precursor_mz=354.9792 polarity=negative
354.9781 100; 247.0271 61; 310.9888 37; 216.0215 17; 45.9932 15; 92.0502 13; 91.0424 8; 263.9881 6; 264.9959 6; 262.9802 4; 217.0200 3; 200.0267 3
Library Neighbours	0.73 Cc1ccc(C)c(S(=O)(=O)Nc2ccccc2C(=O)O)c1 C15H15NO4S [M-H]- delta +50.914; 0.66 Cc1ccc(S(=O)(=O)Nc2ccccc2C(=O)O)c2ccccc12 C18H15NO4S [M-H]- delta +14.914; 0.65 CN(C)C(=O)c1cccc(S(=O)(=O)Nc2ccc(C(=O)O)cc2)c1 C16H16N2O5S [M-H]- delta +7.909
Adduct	[M-H]-
Neutral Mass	355.9870
Candidate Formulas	C10H11F2N2O4PS2 (-0.3 ppm), C15H5F4O4P (+0.9 ppm), C13H9ClN2O6S (-1.4 ppm); 74 CHNOPSFCl formulas within 5 ppm
Formula	C13H9ClN2O6S
Fragments	310.9888 C12H8ClN2O4S-, 264.9959 C12H8ClNO2S-, 263.9881 C12H7ClNO2S-, 92.0502 C6H6N-, 91.0424 C6H5N-, 45.9932 NO2-
Neutral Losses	CO2 (carbon dioxide) to 310.9888
Smiles	O=C(O)c1ccccc1NS(=O)(=O)c1ccc(Cl)c([N+](=O)[O-])c1
Instrument	Orbitrap ID-X, MSn scans merged into one pseudo-MS2
Collision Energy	stepped or merged NCE 20/30/40/60
